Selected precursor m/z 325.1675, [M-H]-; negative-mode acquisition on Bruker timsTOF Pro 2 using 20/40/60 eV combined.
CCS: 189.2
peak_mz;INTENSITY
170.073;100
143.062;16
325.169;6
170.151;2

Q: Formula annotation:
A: C18H22N4O2
Q: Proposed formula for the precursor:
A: C18H21N4O2-
Q: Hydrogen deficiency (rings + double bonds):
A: 10
Q: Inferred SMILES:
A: c1(NC(=O)NC(C)C2CCOCC2)cnc(-c2ccccc2)nc1
